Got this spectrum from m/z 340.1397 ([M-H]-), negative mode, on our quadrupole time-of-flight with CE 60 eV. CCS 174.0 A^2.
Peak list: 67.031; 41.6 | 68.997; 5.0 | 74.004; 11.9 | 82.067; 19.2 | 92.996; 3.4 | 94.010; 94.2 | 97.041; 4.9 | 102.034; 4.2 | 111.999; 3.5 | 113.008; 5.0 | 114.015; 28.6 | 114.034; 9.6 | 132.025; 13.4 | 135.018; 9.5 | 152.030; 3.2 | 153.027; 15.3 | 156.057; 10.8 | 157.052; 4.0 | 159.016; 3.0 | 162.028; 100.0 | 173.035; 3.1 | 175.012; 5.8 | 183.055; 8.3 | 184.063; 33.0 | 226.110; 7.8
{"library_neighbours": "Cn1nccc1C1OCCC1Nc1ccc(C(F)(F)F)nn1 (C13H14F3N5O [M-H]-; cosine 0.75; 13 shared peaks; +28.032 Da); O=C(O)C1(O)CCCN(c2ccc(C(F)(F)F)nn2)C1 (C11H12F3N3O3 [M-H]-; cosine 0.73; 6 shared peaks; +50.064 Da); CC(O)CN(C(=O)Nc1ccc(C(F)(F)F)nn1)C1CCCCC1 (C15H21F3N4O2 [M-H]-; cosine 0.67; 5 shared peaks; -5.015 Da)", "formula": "C15H18F3N5O", "smiles": "CC(C)n1nccc1C1OCCC1Nc1ccc(C(F)(F)F)nn1"}
